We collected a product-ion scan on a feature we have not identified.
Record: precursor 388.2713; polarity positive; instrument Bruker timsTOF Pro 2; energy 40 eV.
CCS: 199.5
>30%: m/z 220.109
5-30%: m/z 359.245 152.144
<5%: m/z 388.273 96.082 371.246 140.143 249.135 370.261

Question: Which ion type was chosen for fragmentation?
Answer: [M+H]+
Question: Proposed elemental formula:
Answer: C21H33N5O2
Question: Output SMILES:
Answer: CC1(C)CNC1C1CCN(C(=O)c2cc3n(n2)CC2(CCNCC2)OC3)CC1
